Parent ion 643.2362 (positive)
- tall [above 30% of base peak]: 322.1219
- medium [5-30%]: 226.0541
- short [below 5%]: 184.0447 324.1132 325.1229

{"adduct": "[2M+H]+", "formula": "C15H19N3O3S", "fragments": "322.1219 C15H20N3O3S+; 226.0541 C10H12NO3S+", "smiles": "COc1ccsc1C(=O)N1CCOCC1c1c(C)n[nH]c1C", "instrument": "Bruker timsTOF Pro 2", "collision_energy": "20 eV", "ccs": "242.7"}
